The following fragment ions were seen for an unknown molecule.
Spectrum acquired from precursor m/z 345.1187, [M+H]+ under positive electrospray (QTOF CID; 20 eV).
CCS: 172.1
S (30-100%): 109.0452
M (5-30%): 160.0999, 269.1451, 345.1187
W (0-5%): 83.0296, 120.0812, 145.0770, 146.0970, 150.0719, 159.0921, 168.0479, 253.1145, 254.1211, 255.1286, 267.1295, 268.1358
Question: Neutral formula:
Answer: C17H17FN4OS
Question: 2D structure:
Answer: Cc1cccc(C)c1-n1nnnc1CS(=O)Cc1ccc(F)cc1
